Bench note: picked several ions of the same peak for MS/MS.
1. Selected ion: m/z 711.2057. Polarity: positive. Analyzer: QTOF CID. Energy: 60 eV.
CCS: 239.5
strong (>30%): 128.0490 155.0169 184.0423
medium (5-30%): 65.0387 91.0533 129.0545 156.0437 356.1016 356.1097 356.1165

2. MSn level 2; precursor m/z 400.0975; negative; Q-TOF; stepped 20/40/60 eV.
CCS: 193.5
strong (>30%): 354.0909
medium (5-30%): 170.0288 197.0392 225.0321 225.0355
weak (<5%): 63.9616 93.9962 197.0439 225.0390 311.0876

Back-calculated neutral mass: 355.0992 from 711.2057 as [2M+H]+, 355.0993 from 400.0975 as [M+HCOO]-.
Formula	C18H17N3O3S
Fragments	from the [M+HCOO]- precursor, 354.0909 C18H16N3O3S-, 197.0392 C8H9N2O2S-, 170.0288 C7H8NO2S-, 93.9962 CH4NO2S-
Smiles	CNS(=O)(=O)c1cccc(CNC(=O)c2ccc3ccccc3n2)c1
